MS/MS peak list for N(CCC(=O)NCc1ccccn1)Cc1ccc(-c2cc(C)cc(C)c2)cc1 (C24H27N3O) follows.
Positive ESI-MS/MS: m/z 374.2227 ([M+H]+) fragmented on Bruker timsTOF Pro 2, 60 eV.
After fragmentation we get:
92.050: 42; 109.076: 20; 165.071: 527; 178.078: 64; 179.086: 141; 180.094: 137; 195.118: 999
